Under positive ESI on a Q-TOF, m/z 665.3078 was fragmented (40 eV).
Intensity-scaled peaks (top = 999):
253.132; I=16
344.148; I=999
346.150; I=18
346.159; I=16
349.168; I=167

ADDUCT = [2M+Na]+
FORMULA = C18H19N5O
FRAGMENTS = 344.148 C18H19N5NaO+
NAME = 1-{4-[(2S)-2-[(1H-1,2,3-triazol-1-yl)methyl]pyrrolidine-1-carbonyl]phenyl}cyclopropane-1-carbonitrile
SMILES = N#CC1(c2ccc(C(=O)N3CCCC3Cn3ccnn3)cc2)CC1
